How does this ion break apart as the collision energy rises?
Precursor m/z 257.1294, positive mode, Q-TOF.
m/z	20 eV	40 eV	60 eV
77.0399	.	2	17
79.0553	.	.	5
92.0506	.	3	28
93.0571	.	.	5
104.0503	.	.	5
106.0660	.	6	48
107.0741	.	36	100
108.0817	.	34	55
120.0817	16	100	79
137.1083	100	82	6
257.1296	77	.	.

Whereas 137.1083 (C8H13N2+) is the most intense fragment under gentle conditions, 107.0741 (C7H9N+) prevails under harsh ones.
- Adduct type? [M+H]+
- Which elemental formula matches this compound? C15H16N2O2
- SMILES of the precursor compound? Cc1ccc(CCNC(=O)c2ccccc2O)cn1
- Name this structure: 2-hydroxy-N-[2-(6-methylpyridin-3-yl)ethyl]benzamide
